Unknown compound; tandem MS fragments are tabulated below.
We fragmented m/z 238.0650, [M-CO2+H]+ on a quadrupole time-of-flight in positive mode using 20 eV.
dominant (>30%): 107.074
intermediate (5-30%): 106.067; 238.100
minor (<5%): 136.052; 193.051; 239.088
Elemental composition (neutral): C11H11N3O4S
Structure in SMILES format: Cc1cc(NS(=O)(=O)c2cn[nH]c2)ccc1C(=O)O
